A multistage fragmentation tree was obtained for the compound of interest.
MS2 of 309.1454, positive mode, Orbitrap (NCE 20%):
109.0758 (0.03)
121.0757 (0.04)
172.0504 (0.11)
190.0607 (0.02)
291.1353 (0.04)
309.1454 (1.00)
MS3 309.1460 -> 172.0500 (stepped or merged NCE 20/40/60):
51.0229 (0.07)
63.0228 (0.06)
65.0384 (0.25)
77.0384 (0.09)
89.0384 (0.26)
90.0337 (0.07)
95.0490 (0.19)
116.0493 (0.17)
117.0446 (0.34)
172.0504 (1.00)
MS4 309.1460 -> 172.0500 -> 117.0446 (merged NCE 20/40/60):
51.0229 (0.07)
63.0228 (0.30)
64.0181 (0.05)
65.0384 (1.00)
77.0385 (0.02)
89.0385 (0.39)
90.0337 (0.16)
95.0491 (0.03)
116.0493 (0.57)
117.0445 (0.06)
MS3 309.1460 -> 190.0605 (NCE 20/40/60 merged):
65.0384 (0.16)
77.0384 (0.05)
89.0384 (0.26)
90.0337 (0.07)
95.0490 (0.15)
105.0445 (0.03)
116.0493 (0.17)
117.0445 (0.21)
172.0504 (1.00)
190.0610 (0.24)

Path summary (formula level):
C16H17N6O+ -(C7H11N3)-> C9H6N3O+ -(C2HNO)-> C7H5N2+
In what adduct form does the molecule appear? [M+H]+. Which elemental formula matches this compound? C16H16N6O. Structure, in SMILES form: O=C(c1cnn(-c2ccccc2)n1)N1CC(Cn2ccnc2)C1. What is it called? 4-{3-[(1H-imidazol-1-yl)methyl]azetidine-1-carbonyl}-2-phenyl-2H-1,2,3-triazole.
